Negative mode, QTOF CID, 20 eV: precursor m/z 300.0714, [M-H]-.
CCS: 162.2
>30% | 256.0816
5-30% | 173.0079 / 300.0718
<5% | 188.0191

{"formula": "C13H16FNO4S", "fragments": "256.0816 C12H15FNO2S-; 173.0079 C7H6FO2S-", "groups": "carboxylic acid; sulfonamide; benzene ring; pyrrolidine; aryl fluoride", "smiles": "Cc1cc(F)cc(S(=O)(=O)N2CC(C)C(C(=O)O)C2)c1"}
